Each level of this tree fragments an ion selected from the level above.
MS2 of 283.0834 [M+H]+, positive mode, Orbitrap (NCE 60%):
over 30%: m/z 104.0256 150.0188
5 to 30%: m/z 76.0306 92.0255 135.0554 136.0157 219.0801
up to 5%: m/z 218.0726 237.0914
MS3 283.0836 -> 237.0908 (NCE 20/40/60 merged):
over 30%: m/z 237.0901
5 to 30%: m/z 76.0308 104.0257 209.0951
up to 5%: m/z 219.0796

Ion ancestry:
C14H11N4O3+ -(NO2)-> C14H11N3O+
1. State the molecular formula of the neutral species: C14H10N4O3
2. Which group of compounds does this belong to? Organoheterocyclic compounds > Benzimidazoles
3. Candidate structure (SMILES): O=C(Nc1nc2ccccc2[nH]1)c1cccc([N+](=O)[O-])c1
4. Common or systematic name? N-(1H-benzo[d]imidazol-2-yl)-3-nitrobenzamide
